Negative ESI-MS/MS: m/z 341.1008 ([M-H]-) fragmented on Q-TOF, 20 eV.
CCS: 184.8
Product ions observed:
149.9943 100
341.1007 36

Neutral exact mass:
342.1074
Ion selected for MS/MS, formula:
C13H15F2N6OS-
Can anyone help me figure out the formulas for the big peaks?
149.9943 C3H2F2N3S-
Q: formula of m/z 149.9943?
C3H2F2N3S-
Which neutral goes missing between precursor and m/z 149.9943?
C10H13N3O
Composition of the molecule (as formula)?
C13H16F2N6OS
How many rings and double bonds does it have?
8
Annotated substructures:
urea, pyrazole
Annotation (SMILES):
Cc1c(NC(=O)Nc2nnc(C(F)F)s2)cnn1C1CCCC1
